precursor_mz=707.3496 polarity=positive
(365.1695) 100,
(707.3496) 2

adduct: [2M+Na]+
formula: C17H22N6O2
instrument: Bruker timsTOF Pro 2
collision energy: 20 eV
ccs: 262.9
